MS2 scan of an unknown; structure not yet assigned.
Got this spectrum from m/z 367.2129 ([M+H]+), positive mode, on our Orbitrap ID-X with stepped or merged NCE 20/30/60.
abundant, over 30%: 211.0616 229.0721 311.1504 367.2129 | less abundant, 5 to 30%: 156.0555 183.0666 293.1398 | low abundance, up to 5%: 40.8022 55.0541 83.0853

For [M+H]+ the neutral molecule weighs 367.2129 - 1.0073 = 366.2056.
Elemental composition C21H26N4O2 (+0.1 ppm, RDBE 11), picked from 22 formulas within 5 ppm.
Interpreting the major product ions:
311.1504 C17H19N4O2+, loss of C4H8
293.1398 C17H17N4O+, loss of C4H10O
229.0721 C11H9N4O2+, loss of C10H18
211.0616 C11H7N4O+, loss of C10H20O
183.0666 C10H7N4+, loss of C11H20O2
55.0541 C4H7+, loss of C17H20N4O2
Suggested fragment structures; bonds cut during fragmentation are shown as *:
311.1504 *OC(=O)c1c(N)n(C2CCCCC2)c2nc3ccccc3nc12
293.1398 *C(=O)c1c(N)n(C2CCCCC2)c2nc3ccccc3nc12
229.0721 *OC(=O)c1c(N)n(*)c2nc3ccccc3nc12
211.0616 *C(=O)c1c(N)n(*)c2nc3ccccc3nc12
Taken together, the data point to CCC(C)OC(=O)c1c(N)n(C2CCCCC2)c2nc3ccccc3nc12 (C21H26N4O2).
